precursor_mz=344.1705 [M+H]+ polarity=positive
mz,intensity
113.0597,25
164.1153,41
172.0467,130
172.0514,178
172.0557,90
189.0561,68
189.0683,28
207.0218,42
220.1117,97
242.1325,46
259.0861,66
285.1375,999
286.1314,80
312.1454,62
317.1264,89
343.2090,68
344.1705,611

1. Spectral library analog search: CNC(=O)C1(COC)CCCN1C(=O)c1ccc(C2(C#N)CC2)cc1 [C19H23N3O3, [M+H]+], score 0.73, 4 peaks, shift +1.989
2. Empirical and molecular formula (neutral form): C17H21N5O3
3. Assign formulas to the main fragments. 312.1454 C16H18N5O2+; 286.1314 C14H16N5O2+; 172.0514 C9H6N3O+
4. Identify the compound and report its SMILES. CNC(=O)C1(COC)CCCN1C(=O)c1cnn(-c2cccnc2)c1
5. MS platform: Bruker timsTOF Pro 2
6. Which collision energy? 20 eV
7. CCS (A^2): 188.9
